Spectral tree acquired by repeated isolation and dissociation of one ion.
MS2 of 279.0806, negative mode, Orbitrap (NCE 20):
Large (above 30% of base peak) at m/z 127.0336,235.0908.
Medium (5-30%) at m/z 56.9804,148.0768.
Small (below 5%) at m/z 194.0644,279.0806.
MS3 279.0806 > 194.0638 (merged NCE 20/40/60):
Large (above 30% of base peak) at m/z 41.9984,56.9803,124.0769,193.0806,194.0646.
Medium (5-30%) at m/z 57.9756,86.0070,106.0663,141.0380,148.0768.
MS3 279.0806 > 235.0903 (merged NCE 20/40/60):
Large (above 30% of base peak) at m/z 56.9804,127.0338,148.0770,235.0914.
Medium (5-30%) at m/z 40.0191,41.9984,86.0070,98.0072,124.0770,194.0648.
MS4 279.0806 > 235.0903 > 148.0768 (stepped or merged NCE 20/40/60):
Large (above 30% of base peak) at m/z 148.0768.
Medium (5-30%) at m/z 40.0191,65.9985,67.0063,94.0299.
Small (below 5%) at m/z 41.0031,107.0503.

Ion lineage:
C13H15N2O3S- -(C3H3NO2)-> C10H12NOS-
C13H15N2O3S- -(CO2)-> C12H15N2OS-
Adduct	[M-H]-
Formula	C13H16N2O3S
Smiles	O=C(O)c1csc(CCNC(=O)C2CC=CCC2)n1
